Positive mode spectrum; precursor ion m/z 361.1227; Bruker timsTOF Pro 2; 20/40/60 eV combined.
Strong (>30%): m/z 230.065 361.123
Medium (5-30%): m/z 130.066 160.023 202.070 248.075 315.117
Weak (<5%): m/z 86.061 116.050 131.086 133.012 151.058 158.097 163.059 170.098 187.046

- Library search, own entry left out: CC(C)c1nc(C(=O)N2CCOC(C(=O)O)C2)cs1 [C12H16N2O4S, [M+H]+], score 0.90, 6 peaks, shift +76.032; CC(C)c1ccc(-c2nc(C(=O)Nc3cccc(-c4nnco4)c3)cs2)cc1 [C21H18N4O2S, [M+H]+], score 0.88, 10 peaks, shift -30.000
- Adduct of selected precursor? [M+H]+
- Monoisotopic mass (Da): 360.1144
- So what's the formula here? C18H20N2O4S
- Any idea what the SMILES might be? c1(-c2ccc(C(C)C)cc2)nc(C(=O)N2CCOCC2C(=O)O)cs1
